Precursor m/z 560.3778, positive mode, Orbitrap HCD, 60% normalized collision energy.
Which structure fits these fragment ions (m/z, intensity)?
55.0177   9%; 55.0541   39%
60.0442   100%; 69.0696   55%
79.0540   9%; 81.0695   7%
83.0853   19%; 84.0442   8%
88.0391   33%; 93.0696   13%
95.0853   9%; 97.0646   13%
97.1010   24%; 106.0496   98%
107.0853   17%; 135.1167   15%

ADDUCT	[M+H]+
FORMULA	C29H53NO9
SMILES	CC(C)CCCCC(CC(=O)NC(CO)C(=O)O)OC(=O)CC(CCC(C)C)OC(=O)CC(O)CCC(C)C
